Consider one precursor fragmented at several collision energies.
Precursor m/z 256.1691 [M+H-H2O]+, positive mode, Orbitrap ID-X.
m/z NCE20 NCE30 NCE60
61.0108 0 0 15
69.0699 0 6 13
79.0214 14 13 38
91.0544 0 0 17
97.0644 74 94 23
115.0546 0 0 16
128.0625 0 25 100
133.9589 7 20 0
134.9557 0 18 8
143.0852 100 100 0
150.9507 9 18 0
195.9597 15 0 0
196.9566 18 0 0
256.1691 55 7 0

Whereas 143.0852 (C11H11+) is the most intense fragment under gentle conditions, 128.0625 (C10H8+) prevails under harsh ones.
{"fragments": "143.0852 C11H11+, 128.0625 C10H8+, 115.0546 C9H7+, 97.0644 C6H9O+, 91.0544 C7H7+, 69.0699 C5H9+", "formula": "C17H23NO2", "smiles": "CC1(C)CC1C(=O)NCC1CCC(c2ccccc2)O1"}
